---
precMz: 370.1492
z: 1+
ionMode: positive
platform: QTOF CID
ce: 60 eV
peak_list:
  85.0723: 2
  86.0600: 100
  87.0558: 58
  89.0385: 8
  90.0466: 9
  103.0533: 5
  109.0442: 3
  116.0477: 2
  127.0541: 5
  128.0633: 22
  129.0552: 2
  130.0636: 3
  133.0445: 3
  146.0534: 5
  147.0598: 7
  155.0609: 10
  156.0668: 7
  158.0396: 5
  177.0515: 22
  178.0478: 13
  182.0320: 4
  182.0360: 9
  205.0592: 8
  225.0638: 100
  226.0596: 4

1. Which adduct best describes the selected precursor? [M+H]+
2. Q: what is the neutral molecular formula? C16H18F3N5O2
3. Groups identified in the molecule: amide, urea, benzene ring, pyrazole, trifluoromethyl
4. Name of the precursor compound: N-(2-{[({4-[3-(trifluoromethyl)-1H-pyrazol-1-yl]phenyl}methyl)carbamoyl]amino}ethyl)acetamide
5. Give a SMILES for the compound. CC(=O)NCCNC(=O)NCc1ccc(-n2ccc(C(F)(F)F)n2)cc1
